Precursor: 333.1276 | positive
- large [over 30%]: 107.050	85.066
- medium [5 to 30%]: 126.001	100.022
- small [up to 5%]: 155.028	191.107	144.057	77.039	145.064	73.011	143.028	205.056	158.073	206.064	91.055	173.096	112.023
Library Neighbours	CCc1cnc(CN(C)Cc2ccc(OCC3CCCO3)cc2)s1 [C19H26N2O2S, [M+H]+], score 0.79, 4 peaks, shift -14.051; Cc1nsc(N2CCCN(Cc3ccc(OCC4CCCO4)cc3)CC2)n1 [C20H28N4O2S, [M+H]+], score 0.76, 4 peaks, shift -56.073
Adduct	[M+H]+
Candidate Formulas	C17H20N2O3S (+2.6 ppm), C18H13FN6 (+5.3 ppm), C17H23ClF2S (+7.9 ppm); 75 CHNOPSFCl formulas within 10 ppm
Formula	C17H20N2O3S
Fragments	155.028 C6H7N2OS+, 126.001 C5H4NOS+, 107.050 C7H7O+, 100.022 C4H6NS+, 85.066 C5H9O+
Diagnostic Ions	107.050 = hydroxybenzyl, 77.039 = phenyl
Smiles	Cc1ncsc1C(=O)NCc1ccc(OCC2CCCO2)cc1
Name	4-methyl-N-({4-[(oxolan-2-yl)methoxy]phenyl}methyl)-1,3-thiazole-5-carboxamide
Instrument	Bruker timsTOF Pro 2
Collision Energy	40 eV
Ccs	169.5
